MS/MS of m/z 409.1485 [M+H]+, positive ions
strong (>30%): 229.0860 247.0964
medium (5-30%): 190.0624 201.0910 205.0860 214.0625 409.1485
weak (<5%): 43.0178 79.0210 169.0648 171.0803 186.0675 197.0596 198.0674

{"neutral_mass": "408.1420", "candidate_formulas": "C20H24O9 (-2.0 ppm), C22H26F2OS2 (+4.7 ppm), C13H30ClFN4O3S2 (-4.8 ppm); 89 CHNOPSFCl formulas within 5 ppm", "formula": "C20H24O9", "fragments": "247.0964 C14H15O4+; 229.0860 C14H13O3+; 201.0910 C13H13O2+", "np_class": "Polyketides / Naphthalenes", "groups": "ketone, phenol, alcohol, methoxy, glycoside, benzene ring", "name": "Tinnevellin glucoside", "smiles": "COc1cc(OC2OC(CO)C(O)C(O)C2O)cc2cc(C)c(C(C)=O)c(O)c12", "instrument": "Orbitrap ID-X", "collision_energy": "NCE 20/30/60 merged"}
